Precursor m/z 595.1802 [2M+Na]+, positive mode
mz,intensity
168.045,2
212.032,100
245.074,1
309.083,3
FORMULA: C15H14N2O4
PRECURSOR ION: C30H28N4NaO8+
SMILES: O=C(O)CN(C(=O)c1coc(-c2ccccc2)n1)C1CC1
INSTRUMENT: Bruker timsTOF Pro 2
COLLISION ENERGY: 60 eV
CCS: 230.5
